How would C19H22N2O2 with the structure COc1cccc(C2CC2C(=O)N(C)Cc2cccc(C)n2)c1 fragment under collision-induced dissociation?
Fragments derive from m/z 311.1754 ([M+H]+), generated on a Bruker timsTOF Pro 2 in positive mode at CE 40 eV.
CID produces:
30-100%	137.1080 [C8H13N2+] 160.0525 [C10H8O2+]
5-30%	91.0546 [C7H7+] 94.0656 [C6H8N+] 106.0658 [C7H8N+] 115.0550 [C9H7+] 127.0549 [C10H7+] 131.0499 [C9H7O+] 132.0577 [C9H8O+] 143.0499 [C10H7O+] 144.0575 [C10H8O+] 147.0813 [C10H11O+] 157.0658 [C11H9O+] 175.0765 [C11H11O2+]
0-5%	117.0705 [C9H9+] 142.0420 [C10H6O+]
CCS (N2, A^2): 180.6
